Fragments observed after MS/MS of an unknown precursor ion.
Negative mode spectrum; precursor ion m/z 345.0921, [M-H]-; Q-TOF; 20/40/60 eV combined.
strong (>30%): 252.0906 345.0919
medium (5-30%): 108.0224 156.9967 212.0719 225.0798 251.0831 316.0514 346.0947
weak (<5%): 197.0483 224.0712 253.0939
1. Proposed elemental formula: C17H18N2O4S
2. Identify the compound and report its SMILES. O=S(=O)(Nc1ccc2c(c1)CCC(=O)N2)c1ccc(OCC)cc1
